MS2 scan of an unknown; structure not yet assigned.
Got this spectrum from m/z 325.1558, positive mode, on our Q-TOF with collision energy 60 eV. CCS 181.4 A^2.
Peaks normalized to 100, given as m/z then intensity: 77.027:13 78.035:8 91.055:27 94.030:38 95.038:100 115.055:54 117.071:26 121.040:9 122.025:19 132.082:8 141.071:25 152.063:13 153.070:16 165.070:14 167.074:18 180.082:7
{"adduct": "[M+H]+", "precursor_ion": "C19H21N2O3+", "fragments": "117.071 C9H9+, 115.055 C9H7+, 95.038 C5H5NO+, 94.030 C5H4NO+, 91.055 C7H7+", "formula": "C19H20N2O3", "rdbe": "11", "groups": "amide; benzene ring; pyridine", "smiles": "O=C(NCC1Cc2ccccc21)c1ccnc(OC2CCOC2)c1"}
